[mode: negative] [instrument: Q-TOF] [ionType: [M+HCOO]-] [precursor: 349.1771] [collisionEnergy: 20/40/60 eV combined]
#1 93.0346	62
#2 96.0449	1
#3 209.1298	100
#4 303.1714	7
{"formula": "C17H24N2O3", "neutral_losses": "CH2O2 (formic acid from the adduct) to 303.1714", "smiles": "CC(NC(=O)CCOc1ccccc1)C(=O)NC1CCCC1"}
